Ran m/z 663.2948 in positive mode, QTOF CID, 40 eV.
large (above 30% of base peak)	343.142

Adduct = [2M+Na]+
Formula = C20H20N2O2
